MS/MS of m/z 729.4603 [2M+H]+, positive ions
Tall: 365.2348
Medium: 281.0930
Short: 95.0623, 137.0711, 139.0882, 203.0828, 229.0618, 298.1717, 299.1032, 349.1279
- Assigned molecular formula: C22H28N4O
- PRECURSOR_FORMULA: C44H57N8O2+
- For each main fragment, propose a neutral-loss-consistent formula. 365.2348 C22H29N4O+
- Putative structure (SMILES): CCc1cccc2c(C3CCN(C(=O)CCc4cncn4C)CC3)c[nH]c12
- MS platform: Bruker timsTOF Pro 2
- Energy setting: 60 eV
- Collision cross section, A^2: 265.7
